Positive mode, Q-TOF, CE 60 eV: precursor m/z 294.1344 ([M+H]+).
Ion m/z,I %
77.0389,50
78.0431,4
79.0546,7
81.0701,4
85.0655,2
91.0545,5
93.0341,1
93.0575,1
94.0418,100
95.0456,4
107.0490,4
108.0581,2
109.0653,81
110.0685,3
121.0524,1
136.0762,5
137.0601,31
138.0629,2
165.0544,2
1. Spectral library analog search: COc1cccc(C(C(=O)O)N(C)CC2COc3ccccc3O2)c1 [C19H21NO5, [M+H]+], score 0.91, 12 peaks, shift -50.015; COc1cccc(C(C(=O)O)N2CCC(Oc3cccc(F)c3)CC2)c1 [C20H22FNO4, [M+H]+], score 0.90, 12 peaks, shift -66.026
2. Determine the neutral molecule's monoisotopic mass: 293.1263
3. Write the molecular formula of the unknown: C15H19NO5
4. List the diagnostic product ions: 91.0545 = benzyl/tropylium; 77.0389 = phenyl
5. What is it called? 2-(4-methoxyphenyl)-2-[(oxan-3-yl)formamido]acetic acid
6. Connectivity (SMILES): COc1ccc(C(NC(=O)C2CCCOC2)C(=O)O)cc1
